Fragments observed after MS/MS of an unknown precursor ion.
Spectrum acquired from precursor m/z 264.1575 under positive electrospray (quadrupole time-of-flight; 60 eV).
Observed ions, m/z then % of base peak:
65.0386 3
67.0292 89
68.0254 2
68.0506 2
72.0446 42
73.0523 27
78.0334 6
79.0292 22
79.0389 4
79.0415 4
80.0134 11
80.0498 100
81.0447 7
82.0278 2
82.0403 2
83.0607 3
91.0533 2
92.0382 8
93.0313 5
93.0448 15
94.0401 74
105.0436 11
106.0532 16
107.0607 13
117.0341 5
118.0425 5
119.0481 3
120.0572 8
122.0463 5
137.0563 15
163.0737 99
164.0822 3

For [M+H]+ the neutral molecule weighs 264.1575 - 1.0073 = 263.1502.
Mass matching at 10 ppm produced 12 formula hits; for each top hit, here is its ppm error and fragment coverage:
C8H18FN7O2 -1.4 ppm, 54%
C13H20F3NO +2.0 ppm, 47%
C11H17N7O +2.9 ppm, 97%
C9H22N5O2P -3.4 ppm, 70%
C8H21N7OS -9.9 ppm, 46%
Assigning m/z 137.0563 as C4H5N6+ works for C11H17N7O; the same peak has no subformula in C9H22N5O2P.
Fragment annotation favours C11H17N7O, with a +2.9 ppm error and RDBE of 7.
With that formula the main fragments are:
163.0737 C6H7N6+, loss of C5H11NO
137.0563 C4H5N6+, loss of C7H13NO
80.0498 C5H6N+, loss of C6H12N6O
72.0446 C3H6NO+, loss of C8H12N6
67.0292 C3H3N2+, loss of C8H15N5O
Assign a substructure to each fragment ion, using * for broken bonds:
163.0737 *C(C)Nc1ccc2nnnn2n1
137.0563 *Nc1ccc2nnnn2n1
Output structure CC(Nc1ccc2nnnn2n1)C(=O)NC(C)(C)C, formula C11H17N7O.
